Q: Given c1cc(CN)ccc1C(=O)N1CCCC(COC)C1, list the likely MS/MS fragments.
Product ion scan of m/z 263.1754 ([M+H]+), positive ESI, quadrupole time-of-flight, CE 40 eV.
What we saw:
MZ 77.0389 INT 6 C6H5+
MZ 79.0545 INT 12 C6H7+
MZ 89.0389 INT 41 C7H5+
MZ 91.0543 INT 5 C7H7+
MZ 105.0337 INT 35 C7H5O+
MZ 106.0654 INT 25 C7H8N+
MZ 116.0495 INT 16 C8H6N+
MZ 134.0605 INT 100 C8H8NO+
